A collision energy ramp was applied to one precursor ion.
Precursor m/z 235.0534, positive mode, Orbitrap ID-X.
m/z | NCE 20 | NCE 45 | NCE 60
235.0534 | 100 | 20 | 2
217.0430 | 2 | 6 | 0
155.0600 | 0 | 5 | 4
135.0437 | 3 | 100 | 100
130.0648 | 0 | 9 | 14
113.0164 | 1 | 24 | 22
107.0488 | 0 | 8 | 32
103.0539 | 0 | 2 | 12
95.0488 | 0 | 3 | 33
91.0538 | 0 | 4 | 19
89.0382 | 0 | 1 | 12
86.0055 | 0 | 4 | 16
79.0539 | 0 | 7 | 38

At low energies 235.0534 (C11H11N2O2S+) dominates the spectrum; 135.0437 (C8H7O2+) does so at high energies.
adduct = [M+H]+
fragments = 135.0437 C8H7O2+, 113.0164 C4H5N2S+, 107.0488 C7H7O+, 103.0539 C8H7+, 95.0488 C6H7O+, 91.0538 C7H7+, 89.0382 C7H5+, 86.0055 C3H4NS+
formula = C11H10N2O2S
name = 3-[(2-amino-1,3-thiazol-5-yl)methyl]benzoic acid
smiles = O=C(O)c1cccc(Cc2cnc(N)s2)c1
